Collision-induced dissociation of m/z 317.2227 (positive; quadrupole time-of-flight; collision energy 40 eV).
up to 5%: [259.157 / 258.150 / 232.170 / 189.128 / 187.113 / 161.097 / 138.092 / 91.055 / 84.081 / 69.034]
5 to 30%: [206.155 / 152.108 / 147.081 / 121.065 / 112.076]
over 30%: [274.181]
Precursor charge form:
[M+H]+
exact_mass_neutral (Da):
316.2151
Key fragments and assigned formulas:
274.181 C17H24NO2+, 206.155 C13H20NO+, 147.081 C10H11O+, 121.065 C8H9O+, 112.076 C6H10NO+
Which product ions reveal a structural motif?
84.081 = tetrahydropyridinium (piperidine type)
Neutral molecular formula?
C19H28N2O2
Give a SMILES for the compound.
C(c1cccc(OC)c1)C1CCN(C(=O)C2CCNC2C)CC1
